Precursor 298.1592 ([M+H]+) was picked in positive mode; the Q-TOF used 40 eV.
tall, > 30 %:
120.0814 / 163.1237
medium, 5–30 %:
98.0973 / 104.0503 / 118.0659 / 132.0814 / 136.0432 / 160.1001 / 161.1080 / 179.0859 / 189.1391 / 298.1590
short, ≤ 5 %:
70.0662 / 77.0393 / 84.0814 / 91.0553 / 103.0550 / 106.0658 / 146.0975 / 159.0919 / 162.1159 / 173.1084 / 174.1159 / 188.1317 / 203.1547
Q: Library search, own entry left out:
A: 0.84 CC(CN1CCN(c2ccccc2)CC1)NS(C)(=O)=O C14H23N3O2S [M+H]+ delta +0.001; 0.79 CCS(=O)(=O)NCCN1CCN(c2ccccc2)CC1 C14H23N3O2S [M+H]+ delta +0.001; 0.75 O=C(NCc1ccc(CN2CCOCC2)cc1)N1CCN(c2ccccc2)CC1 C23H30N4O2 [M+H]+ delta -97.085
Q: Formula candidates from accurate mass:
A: C14H23N3O2S (+2.8 ppm), C12H25FNO4P (+4.7 ppm), C16H21F2NO2 (-7.1 ppm); 20 CHNOPSFCl formulas within 10 ppm
Q: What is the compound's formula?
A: C14H23N3O2S
Q: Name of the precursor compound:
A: N-[2-(4-phenylpiperazin-1-yl)propyl]methanesulfonamide
Q: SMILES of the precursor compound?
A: c1cccc(N2CCN(C(C)CNS(C)(=O)=O)CC2)c1
